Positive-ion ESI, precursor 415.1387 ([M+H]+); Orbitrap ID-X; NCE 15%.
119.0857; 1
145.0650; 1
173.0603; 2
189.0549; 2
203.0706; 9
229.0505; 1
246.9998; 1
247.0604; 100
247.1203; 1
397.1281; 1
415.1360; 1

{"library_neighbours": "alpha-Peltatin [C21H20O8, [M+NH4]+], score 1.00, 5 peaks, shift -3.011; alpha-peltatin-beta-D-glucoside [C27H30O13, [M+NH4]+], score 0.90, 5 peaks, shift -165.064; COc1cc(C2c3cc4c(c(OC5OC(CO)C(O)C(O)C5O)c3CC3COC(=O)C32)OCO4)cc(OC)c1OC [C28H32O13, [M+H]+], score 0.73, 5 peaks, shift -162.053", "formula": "C22H22O8", "fragments": "247.0604 C13H11O5+; 203.0706 C12H11O3+", "class": "Lignan lactones", "np_class": "Shikimates and Phenylpropanoids / Lignans / Arylnaphthalene and aryltetralin lignans", "smiles": "COc1cc(C2c3cc4c(c(O)c3CC3COC(=O)C32)OCO4)cc(OC)c1OC", "name": "beta-Peltatin", "reported_from": "Podophyllum peltatum, Sinopodophyllum hexandrum, among others"}
